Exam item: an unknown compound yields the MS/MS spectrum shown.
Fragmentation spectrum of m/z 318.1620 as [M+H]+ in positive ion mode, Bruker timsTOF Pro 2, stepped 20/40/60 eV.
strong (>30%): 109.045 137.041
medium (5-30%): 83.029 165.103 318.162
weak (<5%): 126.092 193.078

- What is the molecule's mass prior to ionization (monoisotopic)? 317.1540
- Which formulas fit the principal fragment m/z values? 137.041 C8H6FO+, 109.045 C7H6F+
- Which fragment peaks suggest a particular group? 109.045 = fluorobenzyl
- Elemental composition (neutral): C17H20FN3O2
- What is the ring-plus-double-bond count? 9
- Suggested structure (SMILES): Cc1nnc(CC2CCC(NC(=O)c3ccc(F)cc3C)C2)o1
